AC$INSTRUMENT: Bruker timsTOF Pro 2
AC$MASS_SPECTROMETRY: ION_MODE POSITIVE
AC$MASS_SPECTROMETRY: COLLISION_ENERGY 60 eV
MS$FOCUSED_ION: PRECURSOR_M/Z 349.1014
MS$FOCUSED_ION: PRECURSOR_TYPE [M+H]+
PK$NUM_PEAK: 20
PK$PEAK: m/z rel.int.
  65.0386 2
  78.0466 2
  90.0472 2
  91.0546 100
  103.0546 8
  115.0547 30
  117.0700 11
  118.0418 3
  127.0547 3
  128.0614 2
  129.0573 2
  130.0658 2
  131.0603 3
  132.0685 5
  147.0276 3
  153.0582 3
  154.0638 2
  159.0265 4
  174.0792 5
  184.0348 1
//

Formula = C20H16N2O2S
Smiles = O=S(Cc1nnc(Cc2ccccc2)o1)c1ccc2ccccc2c1
